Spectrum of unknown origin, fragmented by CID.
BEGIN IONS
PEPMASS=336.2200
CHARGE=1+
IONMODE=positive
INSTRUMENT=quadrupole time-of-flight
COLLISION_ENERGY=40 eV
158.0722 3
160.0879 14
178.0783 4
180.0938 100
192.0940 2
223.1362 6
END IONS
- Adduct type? [M+H]+
- Monoisotopic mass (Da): 335.2121
- Which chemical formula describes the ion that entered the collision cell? C17H27FN5O+
- Fragment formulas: 223.1362 C11H16FN4+; 180.0938 C9H11FN3+; 178.0783 C9H9FN3+
- Propose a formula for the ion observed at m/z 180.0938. C9H11FN3+
- Lost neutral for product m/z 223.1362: C6H11NO
- Which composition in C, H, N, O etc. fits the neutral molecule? C17H26FN5O
- rdbe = 7
- What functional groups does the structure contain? amide, tertiary amine, piperidine, pyrrolidine, pyrimidine
- SMILES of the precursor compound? CN(CC(=O)N1CCCCC1)CC1CC(F)CN1c1ccncn1
- What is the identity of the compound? 2-({[(2S,4S)-4-fluoro-1-(pyrimidin-4-yl)pyrrolidin-2-yl]methyl}(methyl)amino)-1-(piperidin-1-yl)ethan-1-one
